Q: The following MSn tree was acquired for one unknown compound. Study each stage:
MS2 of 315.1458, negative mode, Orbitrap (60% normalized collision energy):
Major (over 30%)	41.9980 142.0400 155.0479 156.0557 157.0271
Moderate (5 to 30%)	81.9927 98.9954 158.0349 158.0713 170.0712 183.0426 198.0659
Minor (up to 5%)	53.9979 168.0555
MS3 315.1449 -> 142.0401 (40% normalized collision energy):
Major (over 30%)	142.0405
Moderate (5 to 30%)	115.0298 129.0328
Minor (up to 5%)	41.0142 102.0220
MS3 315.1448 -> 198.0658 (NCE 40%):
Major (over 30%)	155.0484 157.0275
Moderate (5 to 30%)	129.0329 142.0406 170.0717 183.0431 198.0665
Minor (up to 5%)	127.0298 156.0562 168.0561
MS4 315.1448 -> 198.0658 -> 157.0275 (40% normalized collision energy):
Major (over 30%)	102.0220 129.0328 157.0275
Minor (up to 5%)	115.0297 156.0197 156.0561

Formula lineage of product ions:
C16H19N4O3- -(C8H15NO3)-> C8H4N3-
C16H19N4O3- -(C5H11NO2)-> C11H8N3O- -(C3H5)-> C8H3N3O-
How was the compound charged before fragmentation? [M-H]-. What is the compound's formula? C16H20N4O3. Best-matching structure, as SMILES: C(C)(C)(C)OC(=O)NC1C(=O)Nc2ccc(C#N)cc2NC1C.
